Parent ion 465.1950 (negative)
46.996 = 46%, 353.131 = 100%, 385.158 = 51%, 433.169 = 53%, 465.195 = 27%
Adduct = [M-H]-
Formula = C25H30N4O3S
Fragments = 433.169 C24H25N4O2S-; 385.158 C21H25N2O3S-; 46.996 CH3S-
Rdbe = 13
Smiles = COC(=O)C(CCSC)NC(=O)c1ccc(CNCc2cnc[nH]2)cc1-c1ccccc1C
Instrument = Orbitrap ID-X, MSn scans merged into one pseudo-MS2
Collision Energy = stepped or merged NCE 20/30/40/60
